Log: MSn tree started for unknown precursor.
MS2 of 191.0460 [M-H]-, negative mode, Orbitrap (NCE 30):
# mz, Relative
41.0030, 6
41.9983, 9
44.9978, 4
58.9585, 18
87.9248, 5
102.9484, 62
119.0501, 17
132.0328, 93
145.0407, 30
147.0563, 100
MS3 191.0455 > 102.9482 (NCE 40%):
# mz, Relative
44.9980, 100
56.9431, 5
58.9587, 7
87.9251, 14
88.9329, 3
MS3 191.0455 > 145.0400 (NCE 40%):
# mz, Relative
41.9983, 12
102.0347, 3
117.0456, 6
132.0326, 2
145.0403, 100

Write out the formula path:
C9H7N2O3- -(CH2O2)-> C8H5N2O-
Q: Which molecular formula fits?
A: C9H8N2O3
Q: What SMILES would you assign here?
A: O=C(O)Cn1[nH]c2ccccc2c1=O
